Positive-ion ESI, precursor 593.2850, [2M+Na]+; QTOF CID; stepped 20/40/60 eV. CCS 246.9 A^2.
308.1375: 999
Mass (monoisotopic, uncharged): 285.1477. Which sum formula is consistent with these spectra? C16H19N3O2.
